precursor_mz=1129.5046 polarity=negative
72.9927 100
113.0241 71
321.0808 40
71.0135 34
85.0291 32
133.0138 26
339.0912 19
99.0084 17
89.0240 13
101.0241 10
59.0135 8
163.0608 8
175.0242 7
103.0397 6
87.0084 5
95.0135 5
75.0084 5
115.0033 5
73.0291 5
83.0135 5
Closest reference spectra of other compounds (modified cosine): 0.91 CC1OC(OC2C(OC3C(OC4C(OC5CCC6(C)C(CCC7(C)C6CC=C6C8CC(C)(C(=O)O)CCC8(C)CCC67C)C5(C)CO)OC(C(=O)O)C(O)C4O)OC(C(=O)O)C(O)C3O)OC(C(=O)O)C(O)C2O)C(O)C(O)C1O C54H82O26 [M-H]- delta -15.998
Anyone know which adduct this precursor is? [M-H]-
What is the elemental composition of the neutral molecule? C54H82O25
Any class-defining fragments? 113.0241 = hexuronic-acid or hexose ring fragment; 59.0135 = acetate or sugar cross-ring ion
How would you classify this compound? Prenol lipids / Terpene glycosides
Annotation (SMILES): CC12CCC3(C)CCC(C)(C(=O)O)CC3C1=CCC1C3(C)CCC(OC4OC(C(=O)O)C(O)C(O)C4OC4OC(C(=O)O)C(O)C(O)C4OC4OC(C(=O)O)C(O)C(O)C4OC4OC(C)C(O)C(O)C4O)C(C)(C)C3CCC12C
Instrument: Orbitrap ID-X
Collision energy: NCE 20/45/60 merged
